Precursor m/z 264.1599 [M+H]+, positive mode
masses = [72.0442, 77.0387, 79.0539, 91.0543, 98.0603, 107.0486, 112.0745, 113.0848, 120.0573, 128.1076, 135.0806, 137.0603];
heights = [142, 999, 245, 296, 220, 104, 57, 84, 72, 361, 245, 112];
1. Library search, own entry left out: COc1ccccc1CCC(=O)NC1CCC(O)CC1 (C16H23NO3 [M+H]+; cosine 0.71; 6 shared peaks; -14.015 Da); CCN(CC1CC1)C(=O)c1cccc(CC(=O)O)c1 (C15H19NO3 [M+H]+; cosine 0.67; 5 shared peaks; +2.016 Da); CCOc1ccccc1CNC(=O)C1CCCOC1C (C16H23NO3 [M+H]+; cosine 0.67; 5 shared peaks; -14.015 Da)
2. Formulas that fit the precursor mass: C15H21NO3 (+1.8 ppm), C12H22FNO4 (-2.5 ppm), C13H23F2NS (+2.6 ppm), C9H22N5O2P (+5.7 ppm), C8H18FN7O2 (+7.7 ppm); 8 CHNOPSFCl formulas within 10 ppm
3. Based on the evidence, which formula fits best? C15H21NO3
4. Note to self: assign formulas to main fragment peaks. 128.1076 C7H14NO+; 91.0543 C7H7+; 77.0387 C6H5+
5. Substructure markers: 107.0486 = hydroxybenzyl, 91.0543 = benzyl/tropylium, 77.0387 = phenyl
6. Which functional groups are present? amide; methoxy; benzene ring
7. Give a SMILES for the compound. COc1ccc2c(c1)OCCN(C(=O)C(C)(C)C)C2
8. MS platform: Bruker timsTOF Pro 2
9. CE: 60 eV
10. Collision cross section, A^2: 156.6
